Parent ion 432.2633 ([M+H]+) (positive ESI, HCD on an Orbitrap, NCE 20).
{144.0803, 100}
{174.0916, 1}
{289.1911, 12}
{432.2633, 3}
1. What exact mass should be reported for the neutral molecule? 431.2573
2. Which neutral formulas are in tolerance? C18H39ClFN3O5 (-0.5 ppm), C27H33N3O2 (-2.9 ppm), C18H40F2N3O2PS (+3.1 ppm), C18H35FN7O2P (-3.2 ppm), C14H32F3N9O3 (-4.6 ppm); 33 CHNOPSFCl formulas within 5 ppm
3. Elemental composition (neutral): C27H33N3O2
4. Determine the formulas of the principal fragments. 289.1911 C17H25N2O2+, 144.0803 C10H10N+
5. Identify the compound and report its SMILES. CC(C)CCNC(=O)C1(C)CCc2ccccc2C(=O)N1CCc1c[nH]c2ccccc12
